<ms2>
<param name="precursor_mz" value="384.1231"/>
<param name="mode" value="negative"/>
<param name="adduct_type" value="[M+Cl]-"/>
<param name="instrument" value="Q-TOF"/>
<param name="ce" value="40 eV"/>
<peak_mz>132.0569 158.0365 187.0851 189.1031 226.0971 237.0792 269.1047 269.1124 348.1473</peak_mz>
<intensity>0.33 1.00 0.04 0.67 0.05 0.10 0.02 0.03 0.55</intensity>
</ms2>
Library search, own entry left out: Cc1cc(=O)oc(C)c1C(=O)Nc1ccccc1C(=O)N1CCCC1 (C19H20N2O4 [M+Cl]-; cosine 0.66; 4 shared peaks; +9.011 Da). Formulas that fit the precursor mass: C19H19N5O2 (-0.5 ppm), C14H20ClN9 (+1.9 ppm), C10H26F2N5O2PS (+6.9 ppm); 49 CHNOPSFCl formulas within 10 ppm. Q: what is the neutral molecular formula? C19H19N5O2. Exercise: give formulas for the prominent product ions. 348.1473 C19H18N5O2-, 226.0971 C13H12N3O-, 189.1031 C11H13N2O-, 158.0365 C8H4N3O-, 132.0569 C7H6N3-. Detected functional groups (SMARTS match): amide, benzene ring, pyridine, piperidine, pyrazole. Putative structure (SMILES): O=C(Nc1cccc2cn[nH]c12)C1CCCCN1C(=O)c1cccnc1.
